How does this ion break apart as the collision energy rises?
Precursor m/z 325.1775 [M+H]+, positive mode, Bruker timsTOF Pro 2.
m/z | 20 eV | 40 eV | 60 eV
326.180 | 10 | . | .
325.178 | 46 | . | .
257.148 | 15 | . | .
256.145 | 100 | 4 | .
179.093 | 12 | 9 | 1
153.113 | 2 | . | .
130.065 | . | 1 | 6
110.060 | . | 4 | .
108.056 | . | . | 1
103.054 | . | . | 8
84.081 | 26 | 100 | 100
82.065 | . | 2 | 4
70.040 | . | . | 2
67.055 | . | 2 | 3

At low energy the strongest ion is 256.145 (C15H18N3O+), but at high energy 84.081 (C5H10N+) outgrows it.
1. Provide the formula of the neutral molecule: C17H20N6O
2. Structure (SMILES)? N#Cc1cccc(CCNC(=O)N2CCCC(n3cncn3)C2)c1
